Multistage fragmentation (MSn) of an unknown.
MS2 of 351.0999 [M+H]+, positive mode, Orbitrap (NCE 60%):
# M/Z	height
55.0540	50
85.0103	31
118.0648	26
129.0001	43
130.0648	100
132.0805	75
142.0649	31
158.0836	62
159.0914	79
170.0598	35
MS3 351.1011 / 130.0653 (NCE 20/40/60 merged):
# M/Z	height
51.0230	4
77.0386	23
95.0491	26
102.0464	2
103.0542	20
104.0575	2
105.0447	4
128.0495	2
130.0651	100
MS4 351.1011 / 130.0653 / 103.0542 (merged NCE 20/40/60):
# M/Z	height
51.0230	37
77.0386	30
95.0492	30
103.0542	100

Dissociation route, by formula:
C16H19N2O5S+, minus C7H11NO5S gives C9H8N+, minus CHN gives C8H7+
Formula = C16H18N2O5S
Smiles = O=C(NC(Cc1c[nH]c2ccccc12)C(=O)O)C1CCS(=O)(=O)C1
